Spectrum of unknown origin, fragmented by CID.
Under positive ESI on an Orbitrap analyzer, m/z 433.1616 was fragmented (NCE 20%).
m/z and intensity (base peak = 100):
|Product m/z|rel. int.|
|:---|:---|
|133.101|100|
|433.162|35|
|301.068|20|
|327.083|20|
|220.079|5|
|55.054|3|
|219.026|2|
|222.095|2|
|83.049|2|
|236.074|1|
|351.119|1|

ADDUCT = [M+H]+
NEUTRAL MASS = 432.1541
PRECURSOR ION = C22H29N2O3S2+
FRAGMENTS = 327.083 C14H19N2O3S2+, 301.068 C12H17N2O3S2+, 133.101 C10H13+
FORMULA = C22H28N2O3S2
RDBE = 10
GROUPS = amide, sulfonamide, benzene ring, thiophene
NAME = 5-CYCLOBUTANECARBONYL-N-[1-(4-ETHYLPHENYL)ETHYL]-4H,5H,6H,7H-THIENO[3,2-C]PYRIDINE-2-SULFONAMIDE
SMILES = CCc1ccc(C(C)NS(=O)(=O)c2cc3c(s2)CCN(C(=O)C2CCC2)C3)cc1
